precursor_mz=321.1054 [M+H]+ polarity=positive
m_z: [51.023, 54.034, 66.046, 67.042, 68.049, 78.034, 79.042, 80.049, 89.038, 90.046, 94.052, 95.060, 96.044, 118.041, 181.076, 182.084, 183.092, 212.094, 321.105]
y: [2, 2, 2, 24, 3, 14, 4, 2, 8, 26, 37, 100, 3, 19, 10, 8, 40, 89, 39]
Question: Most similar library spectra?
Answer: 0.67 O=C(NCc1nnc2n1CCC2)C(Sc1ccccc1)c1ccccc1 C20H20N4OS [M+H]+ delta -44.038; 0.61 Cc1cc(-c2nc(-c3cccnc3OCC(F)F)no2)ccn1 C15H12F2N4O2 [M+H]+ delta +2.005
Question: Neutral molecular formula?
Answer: C19H16N2OS
Question: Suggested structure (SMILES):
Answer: C(Sc1ccccc1)(C(=O)Nc1ccncc1)c1ccccc1
Question: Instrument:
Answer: Orbitrap ID-X, MSn scans merged into one pseudo-MS2
Question: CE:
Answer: stepped or merged NCE 20/30/40/60
